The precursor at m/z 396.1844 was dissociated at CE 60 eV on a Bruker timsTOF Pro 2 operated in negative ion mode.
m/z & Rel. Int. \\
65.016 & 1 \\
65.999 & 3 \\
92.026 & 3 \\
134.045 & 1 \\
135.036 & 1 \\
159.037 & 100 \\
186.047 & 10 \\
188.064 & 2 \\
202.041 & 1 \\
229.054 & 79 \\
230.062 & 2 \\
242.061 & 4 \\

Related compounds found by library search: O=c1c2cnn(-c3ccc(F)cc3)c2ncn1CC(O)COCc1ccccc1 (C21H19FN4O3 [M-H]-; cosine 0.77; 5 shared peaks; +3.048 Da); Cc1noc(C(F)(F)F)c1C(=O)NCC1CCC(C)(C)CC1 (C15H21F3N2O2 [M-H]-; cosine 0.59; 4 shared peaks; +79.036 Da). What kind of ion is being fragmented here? [M-H]-. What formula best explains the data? C21H24FN5O2. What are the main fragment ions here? 229.054 C11H6FN4O-. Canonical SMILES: O=c1c2cnn(-c3ccc(F)cc3)c2ncn1C(C)C(=O)NC1CCCCCC1.
